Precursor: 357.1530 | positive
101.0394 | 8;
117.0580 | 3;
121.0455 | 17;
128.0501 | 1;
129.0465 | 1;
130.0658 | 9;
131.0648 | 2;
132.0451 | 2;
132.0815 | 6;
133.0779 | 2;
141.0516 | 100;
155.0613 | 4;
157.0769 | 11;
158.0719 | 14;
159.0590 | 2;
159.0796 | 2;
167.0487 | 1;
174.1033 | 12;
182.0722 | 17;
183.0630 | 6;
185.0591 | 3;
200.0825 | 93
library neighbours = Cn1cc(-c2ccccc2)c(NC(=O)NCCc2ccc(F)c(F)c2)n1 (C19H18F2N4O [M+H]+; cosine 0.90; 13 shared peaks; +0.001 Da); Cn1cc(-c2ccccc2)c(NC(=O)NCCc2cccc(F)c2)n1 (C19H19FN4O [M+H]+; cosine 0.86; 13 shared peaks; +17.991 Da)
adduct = [M+H]+
neutral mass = 356.1449
formula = C19H18F2N4O
smiles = Cn1cc(-c2ccccc2)c(NC(=O)NCCc2cc(F)cc(F)c2)n1
instrument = Bruker timsTOF Pro 2
collision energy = 40 eV
ccs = 179.9
